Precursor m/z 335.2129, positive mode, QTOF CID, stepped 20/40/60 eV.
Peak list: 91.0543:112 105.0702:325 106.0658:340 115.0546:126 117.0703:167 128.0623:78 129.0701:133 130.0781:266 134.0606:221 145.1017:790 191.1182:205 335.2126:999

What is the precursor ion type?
[M+H]+
Exact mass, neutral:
334.2045
Which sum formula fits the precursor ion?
C22H27N2O+
Key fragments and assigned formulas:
191.1182 C11H15N2O+, 145.1017 C11H13+, 134.0606 C8H8NO+, 130.0781 C10H10+, 129.0701 C10H9+, 117.0703 C9H9+, 106.0658 C7H8N+, 105.0702 C8H9+
What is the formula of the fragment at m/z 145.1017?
C11H13+
Which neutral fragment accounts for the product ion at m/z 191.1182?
C11H12
Class-specific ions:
91.0543 = benzyl/tropylium
Elemental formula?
C22H26N2O
Equivalents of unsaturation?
11
Notes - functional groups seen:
amide; tertiary amine; benzene ring
So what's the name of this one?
4-({cyclopropyl[3-(2-methylphenyl)cyclobutyl]amino}methyl)benzamide
Identify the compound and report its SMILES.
Cc1ccccc1C1CC(N(Cc2ccc(C(N)=O)cc2)C2CC2)C1
